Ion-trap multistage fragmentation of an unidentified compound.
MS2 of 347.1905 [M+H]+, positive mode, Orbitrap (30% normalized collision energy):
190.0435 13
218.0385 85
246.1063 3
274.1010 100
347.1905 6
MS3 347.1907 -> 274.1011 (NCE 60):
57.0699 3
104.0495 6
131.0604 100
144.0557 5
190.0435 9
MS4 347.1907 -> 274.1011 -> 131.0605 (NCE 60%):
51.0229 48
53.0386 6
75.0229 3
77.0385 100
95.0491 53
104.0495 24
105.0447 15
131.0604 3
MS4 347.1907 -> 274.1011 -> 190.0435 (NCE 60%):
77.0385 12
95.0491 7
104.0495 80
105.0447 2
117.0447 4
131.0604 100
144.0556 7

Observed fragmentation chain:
C18H27N4OS+ -(C4H11N)-> C14H16N3OS+ -(C6H9NOS)-> C8H7N2+
C18H27N4OS+ -(C4H11N)-> C14H16N3OS+ -(C5H8O)-> C9H8N3S+
Predicted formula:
C18H26N4OS
Propose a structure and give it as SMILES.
S(CC(=O)NC(C)CC)c1nc(NCCCC)c2ccccc2n1
